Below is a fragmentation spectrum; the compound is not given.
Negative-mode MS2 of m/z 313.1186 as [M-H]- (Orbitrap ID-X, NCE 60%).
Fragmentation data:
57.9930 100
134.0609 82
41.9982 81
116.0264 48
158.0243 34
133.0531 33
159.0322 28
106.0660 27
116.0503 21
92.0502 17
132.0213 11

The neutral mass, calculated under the [M-H]- assumption, is 313.1186 + 1.0073 = 314.1259 Da.
At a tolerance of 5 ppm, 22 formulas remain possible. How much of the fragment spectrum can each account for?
C11H19N6O3P +0.8 ppm, 100%
C10H15FN8O3 +2.4 ppm, 100%
C17H18N2O4 -2.5 ppm, 100%
Fragment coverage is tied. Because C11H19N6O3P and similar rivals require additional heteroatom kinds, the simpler C17H18N2O4 is chosen (-2.5 ppm; RDBE 10).
Assigned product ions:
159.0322 C9H5NO2-, loss of C8H12NO2
158.0243 C9H4NO2-, loss of C8H13NO2
134.0609 C8H8NO-, loss of C9H9NO3
133.0531 C8H7NO-, loss of C9H10NO3
116.0264 C8H4O-, loss of C9H13N2O3
57.9930 CNO2-, loss of C16H17NO2
41.9982 CNO-, loss of C16H17NO3; cyanate
Bond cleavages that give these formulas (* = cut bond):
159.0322 *NC(=O)c1ccc(CC(*)=O)cc1
158.0243 *NC(=O)c1ccc(CC(*)=O)cc1
134.0609 *N(CCO)c1ccccc1
57.9930 *C(=O)NO
The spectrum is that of HPOB, C17H18N2O4, SMILES O=C(NO)c1ccc(CC(=O)N(CCO)c2ccccc2)cc1.
